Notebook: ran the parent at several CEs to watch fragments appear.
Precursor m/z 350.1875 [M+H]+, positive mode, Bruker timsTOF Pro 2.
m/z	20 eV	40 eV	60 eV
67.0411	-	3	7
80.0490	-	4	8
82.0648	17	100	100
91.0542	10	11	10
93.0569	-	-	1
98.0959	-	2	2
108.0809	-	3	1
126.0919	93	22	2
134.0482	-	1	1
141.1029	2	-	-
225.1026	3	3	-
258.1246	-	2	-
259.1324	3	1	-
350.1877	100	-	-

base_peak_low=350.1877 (C21H24N3O2+); base_peak_high=82.0648 (C5H8N+)
Give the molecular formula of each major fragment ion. 91.0542 C7H7+; 82.0648 C5H8N+. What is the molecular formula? C21H23N3O2. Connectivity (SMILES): c1ccc(COc2ccc(-c3noc(CCC4CCNC4)n3)cc2)cc1. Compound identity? 3-[4-(benzyloxy)phenyl]-5-[2-(pyrrolidin-3-yl)ethyl]-1,2,4-oxadiazole.
